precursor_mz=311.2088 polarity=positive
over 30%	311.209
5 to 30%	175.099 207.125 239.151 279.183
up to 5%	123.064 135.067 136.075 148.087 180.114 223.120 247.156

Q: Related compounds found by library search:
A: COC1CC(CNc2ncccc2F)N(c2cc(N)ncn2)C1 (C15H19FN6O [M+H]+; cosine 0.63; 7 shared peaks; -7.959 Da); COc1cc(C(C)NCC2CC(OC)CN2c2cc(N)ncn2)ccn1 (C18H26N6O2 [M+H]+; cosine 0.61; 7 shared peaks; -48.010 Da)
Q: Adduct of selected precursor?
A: [M+H]+
Q: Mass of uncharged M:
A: 310.2005
Q: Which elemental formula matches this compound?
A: C15H26N4O3
Q: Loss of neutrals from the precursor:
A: CH4O (methanol) to 279.183
Q: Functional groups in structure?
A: alcohol; methoxy; pyrrolidine; pyrimidine
Q: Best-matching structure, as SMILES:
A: CCC(CO)Nc1cc(N2CC(OC)CC2COC)ncn1
Q: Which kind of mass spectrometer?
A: Bruker timsTOF Pro 2
Q: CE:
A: stepped 20/40/60 eV
Q: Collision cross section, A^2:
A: 177.5
